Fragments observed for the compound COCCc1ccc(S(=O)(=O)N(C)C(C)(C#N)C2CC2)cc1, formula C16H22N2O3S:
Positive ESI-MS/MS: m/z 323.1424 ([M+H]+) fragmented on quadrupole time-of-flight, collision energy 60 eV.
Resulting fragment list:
strong (>30%): 77.039 [C6H5+] 103.055 [C8H7+]
medium (5-30%): 119.073 91.055 [C7H7+] 93.058 [C6H7N+] 118.066 134.097 105.071 [C8H9+] 79.054 [C6H7+] 102.046 [C8H6+] 94.066 [C6H8N+]
weak (<5%): 120.059
Ion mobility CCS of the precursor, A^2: 185.8
